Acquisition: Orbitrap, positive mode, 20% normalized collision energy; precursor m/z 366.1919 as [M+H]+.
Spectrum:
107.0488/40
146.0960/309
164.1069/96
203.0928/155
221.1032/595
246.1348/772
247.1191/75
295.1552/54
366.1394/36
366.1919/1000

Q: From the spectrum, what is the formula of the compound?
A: C20H23N5O2
Q: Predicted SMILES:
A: Cc1nn(C)c(C)c1-c1cc(C(=O)N2CCOC(c3ccccc3)C2)[nH]n1
